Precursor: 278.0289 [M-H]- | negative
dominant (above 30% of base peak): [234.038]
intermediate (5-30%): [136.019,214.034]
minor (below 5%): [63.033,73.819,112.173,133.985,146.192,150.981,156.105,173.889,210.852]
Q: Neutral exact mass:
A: 279.0365
Q: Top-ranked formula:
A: C13H10FNO3S
Q: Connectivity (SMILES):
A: O=C(Cc1ccsc1)Nc1ccc(F)c(C(=O)O)c1
Q: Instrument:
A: Bruker timsTOF Pro 2
Q: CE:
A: 20 eV
Q: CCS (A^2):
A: 169.1
